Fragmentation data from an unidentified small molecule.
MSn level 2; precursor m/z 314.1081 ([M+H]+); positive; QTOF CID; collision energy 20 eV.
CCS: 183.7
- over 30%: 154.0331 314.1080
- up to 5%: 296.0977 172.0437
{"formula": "C15H15N5OS", "smiles": "CC(C)c1nc(C(=O)Nc2cccc(-c3nnc[nH]3)c2)cs1"}
